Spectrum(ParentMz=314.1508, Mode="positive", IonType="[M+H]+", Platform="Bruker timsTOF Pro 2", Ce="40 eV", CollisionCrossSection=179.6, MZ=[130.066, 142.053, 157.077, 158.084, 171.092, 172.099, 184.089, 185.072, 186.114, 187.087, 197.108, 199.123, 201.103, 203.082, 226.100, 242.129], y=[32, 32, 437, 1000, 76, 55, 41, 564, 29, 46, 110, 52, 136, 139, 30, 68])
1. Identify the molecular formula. C17H19N3O3
2. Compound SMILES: Cc1nc2ccc(C(=O)N(C3CC3)C(C)C(=O)O)cc2nc1C
